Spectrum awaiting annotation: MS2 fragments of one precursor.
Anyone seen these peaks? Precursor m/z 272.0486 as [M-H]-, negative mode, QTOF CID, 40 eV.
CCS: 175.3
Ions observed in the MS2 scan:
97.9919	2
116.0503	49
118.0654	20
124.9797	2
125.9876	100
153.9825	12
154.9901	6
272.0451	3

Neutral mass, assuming [M-H]-: 272.0486 + 1.0073 = 273.0559 Da.
Searched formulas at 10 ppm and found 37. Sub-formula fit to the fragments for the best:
C15H12ClNO2 +0.8 ppm, 99%
C14H12NO3P +1.5 ppm, 100%
C11H13FNO4P -2.7 ppm, 100%
C8H11N5O4S +9.9 ppm, 99%
Coverage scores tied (C15H12ClNO2, C14H12NO3P); formula set to C15H12ClNO2 (+0.8 ppm, RDBE 10).
Product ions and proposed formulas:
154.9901 C7H4ClO2-, loss of C8H7N
153.9825 C7H3ClO2-, loss of C8H8N
125.9876 C6H3ClO-, loss of C9H8NO
118.0654 C8H8N-, loss of C7H3ClO2
116.0503 C8H6N-, loss of C7H5ClO2
Parts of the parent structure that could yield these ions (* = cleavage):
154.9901 *C(=O)c1ccc(O)c(Cl)c1
153.9825 *C(=O)c1ccc(O)c(Cl)c1
125.9876 *c1ccc(O)c(Cl)c1
118.0654 *N1CCc2ccccc21
The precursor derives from 2-chloro-4-(2,3-dihydro-1H-indole-1-carbonyl)phenol (C15H12ClNO2), SMILES O=C(c1ccc(O)c(Cl)c1)N1CCc2ccccc21.
